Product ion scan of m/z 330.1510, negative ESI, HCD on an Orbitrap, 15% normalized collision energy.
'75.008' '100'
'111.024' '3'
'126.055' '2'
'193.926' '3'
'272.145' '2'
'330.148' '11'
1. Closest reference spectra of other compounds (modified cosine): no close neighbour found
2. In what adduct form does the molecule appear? [M-H]-
3. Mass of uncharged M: 331.1584
4. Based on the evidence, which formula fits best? C19H22FNO3
5. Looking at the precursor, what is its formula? C19H21FNO3-
6. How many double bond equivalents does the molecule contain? 9
7. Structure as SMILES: CC(O)(CCc1ccccc1)CNC(=O)COc1ccc(F)cc1
